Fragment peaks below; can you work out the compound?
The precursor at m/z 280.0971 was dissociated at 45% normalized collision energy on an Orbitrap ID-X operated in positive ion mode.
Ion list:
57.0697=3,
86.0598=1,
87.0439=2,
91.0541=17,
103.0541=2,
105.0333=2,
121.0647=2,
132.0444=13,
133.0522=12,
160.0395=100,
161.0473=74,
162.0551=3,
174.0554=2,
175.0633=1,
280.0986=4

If [M+H]+ is correct, the neutral compound is 280.0971 - 1.0073 = 279.0898 Da.
Only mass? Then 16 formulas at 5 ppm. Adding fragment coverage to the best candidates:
C17H13NO3 +1.0 ppm, 100%
C7H11F2N7O3 +2.4 ppm, 100%
C14H14FNO4 -3.1 ppm, 100%
C12H14ClN5O +4.1 ppm, 99%
C11H14N5O2P +4.7 ppm, 100%
Candidate C17H13NO3 preferred (+1.0 ppm, RDBE 12); candidates such as C7H11F2N7O3 achieve the same coverage only with more heteroatom kinds.
Interpreting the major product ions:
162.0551 C9H8NO2+, loss of C8H6O
161.0473 C9H7NO2+, loss of C8H7O
160.0395 C9H6NO2+, loss of C8H8O
133.0522 C8H7NO+, loss of C9H7O2
132.0444 C8H6NO+, loss of C9H8O2
91.0541 C7H7+, loss of C10H7NO3
Cleavage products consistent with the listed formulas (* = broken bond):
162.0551 *Oc1cccc2c(=O)[nH]ccc12
161.0473 *Oc1cccc2c(=O)[nH]ccc12
160.0395 *Oc1cccc2c(=O)[nH]ccc12
Chemical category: Organooxygen compounds / Carbonyl compounds
So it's O=C(COc1cccc2c(=O)[nH]ccc12)c1ccccc1, which fits C17H13NO3.
